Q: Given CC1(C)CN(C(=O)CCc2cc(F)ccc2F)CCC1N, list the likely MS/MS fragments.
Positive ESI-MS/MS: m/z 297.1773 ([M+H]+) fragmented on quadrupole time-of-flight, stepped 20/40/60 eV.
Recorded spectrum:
BIG PEAKS (30-100%): 112.113 280.151 | MID-SIZE PEAKS (5-30%): 141.052 297.177 101.040 121.046 83.086 127.036 | SMALL PEAKS (0-5%): 70.066
